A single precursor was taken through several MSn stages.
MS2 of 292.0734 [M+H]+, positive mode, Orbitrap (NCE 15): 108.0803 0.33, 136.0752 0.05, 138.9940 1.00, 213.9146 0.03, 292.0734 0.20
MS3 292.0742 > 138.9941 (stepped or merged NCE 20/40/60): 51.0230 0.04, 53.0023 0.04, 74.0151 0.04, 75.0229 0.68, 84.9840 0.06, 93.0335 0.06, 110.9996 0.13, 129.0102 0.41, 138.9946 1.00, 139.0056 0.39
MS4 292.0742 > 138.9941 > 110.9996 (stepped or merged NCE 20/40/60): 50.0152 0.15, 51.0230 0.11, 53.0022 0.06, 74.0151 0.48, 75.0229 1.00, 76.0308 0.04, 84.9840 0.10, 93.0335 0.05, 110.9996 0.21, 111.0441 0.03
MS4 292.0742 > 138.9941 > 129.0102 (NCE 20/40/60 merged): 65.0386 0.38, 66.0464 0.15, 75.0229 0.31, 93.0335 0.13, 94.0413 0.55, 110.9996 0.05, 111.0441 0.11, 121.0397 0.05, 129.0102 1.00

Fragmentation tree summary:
C15H15ClNO3+ -(C8H11NO2)-> C7H4ClO+ -(CO)-> C6H4Cl+
Give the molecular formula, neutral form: C15H14ClNO3. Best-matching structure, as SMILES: Cc1cc(CC(=O)O)n(C)c1C(=O)c1ccc(Cl)cc1. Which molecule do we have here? zomepirac.
